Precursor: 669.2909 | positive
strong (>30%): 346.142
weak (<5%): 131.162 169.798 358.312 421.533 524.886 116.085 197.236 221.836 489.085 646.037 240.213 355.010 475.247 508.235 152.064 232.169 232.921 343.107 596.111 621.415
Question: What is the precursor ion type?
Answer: [2M+Na]+
Question: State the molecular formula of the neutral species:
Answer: C15H22ClN5O
Question: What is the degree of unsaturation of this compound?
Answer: 7
Question: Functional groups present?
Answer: amide, tertiary amine, pyrrolidine, pyrimidine, aryl chloride
Question: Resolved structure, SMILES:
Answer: CN1CCC(CNC(=O)c2nc(N3CCCC3)ncc2Cl)C1
Question: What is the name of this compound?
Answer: 5-chloro-N-[(1-methylpyrrolidin-3-yl)methyl]-2-(pyrrolidin-1-yl)pyrimidine-4-carboxamide
Question: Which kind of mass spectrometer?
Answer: Bruker timsTOF Pro 2
Question: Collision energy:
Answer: 60 eV
Question: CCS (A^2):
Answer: 258.8
